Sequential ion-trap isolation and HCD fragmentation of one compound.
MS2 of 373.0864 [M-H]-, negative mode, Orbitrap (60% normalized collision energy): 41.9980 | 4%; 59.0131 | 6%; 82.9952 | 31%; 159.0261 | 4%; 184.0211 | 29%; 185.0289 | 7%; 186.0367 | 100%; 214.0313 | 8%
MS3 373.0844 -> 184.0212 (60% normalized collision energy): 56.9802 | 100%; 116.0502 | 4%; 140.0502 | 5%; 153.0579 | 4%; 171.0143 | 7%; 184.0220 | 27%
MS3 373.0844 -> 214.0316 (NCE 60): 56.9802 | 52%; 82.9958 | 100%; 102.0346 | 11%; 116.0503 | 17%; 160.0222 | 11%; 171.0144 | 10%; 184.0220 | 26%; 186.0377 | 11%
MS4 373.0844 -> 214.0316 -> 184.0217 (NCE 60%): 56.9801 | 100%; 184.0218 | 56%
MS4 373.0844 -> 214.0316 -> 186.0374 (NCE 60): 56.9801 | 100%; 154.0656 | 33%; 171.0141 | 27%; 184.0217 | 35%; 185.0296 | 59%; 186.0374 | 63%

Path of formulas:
C18H17N2O5S- -(C6H9NO4)-> C12H8NOS- -(CH2O)-> C11H6NS-
C18H17N2O5S- -(C6H9NO4)-> C12H8NOS- -(CO)-> C11H8NS-
Question: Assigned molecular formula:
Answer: C18H18N2O5S
Question: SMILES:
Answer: O=C(C1=C(O)C(=O)N(CCOCCO)C1c1ccccn1)c1cccs1
